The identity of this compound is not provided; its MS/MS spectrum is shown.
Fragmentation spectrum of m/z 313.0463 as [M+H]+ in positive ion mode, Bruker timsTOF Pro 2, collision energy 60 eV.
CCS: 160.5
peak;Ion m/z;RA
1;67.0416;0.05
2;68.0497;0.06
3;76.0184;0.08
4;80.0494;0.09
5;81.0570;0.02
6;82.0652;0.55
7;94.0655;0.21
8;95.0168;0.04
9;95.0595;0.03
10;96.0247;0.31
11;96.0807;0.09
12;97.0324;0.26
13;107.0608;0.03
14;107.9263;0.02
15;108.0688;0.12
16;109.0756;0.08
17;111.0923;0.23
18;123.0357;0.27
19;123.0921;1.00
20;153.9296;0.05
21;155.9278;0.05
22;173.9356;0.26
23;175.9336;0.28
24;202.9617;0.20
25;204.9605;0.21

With [M+H]+ as the ion type, we get M = 313.0463 - 1.0073 = 312.0390.
Elemental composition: C12H14BrFN4, +1.4 ppm, RDBE 7.
So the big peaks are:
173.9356 C5H2BrFN+, loss of C7H13N3
123.0921 C7H11N2+, loss of C5H4BrFN2
123.0357 C6H4FN2+, loss of C6H11BrN2
97.0324 C5H4FN+, loss of C7H11BrN3
96.0247 C5H3FN+, loss of C7H12BrN3
Answer: C12H14BrFN4, Cc1nn(C)c(C)c1CNc1ncc(F)cc1Br
